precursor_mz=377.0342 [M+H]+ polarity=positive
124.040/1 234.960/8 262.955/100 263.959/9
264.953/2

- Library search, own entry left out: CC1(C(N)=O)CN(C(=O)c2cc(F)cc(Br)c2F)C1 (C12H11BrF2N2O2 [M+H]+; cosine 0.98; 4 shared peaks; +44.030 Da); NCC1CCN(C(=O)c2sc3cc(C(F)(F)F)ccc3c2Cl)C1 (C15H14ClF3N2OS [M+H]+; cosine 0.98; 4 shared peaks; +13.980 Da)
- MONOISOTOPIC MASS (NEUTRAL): 376.0260
- Possible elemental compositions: C11H18Cl2N2O6S (+1.8 ppm), C15H12ClF3N2O2S (+2.4 ppm), C12H12F4O7S (+7.8 ppm); 197 CHNOPSFCl formulas within 10 ppm
- Write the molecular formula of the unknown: C15H12ClF3N2O2S
- Fragment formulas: 262.955 C10H3ClF3OS+, 234.960 C9H3ClF3S+
- Inferred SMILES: NC(=O)C1CCN(C(=O)c2sc3cc(C(F)(F)F)ccc3c2Cl)C1
- Which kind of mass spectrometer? Bruker timsTOF Pro 2
- CE: 40 eV
- Collision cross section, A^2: 177.3
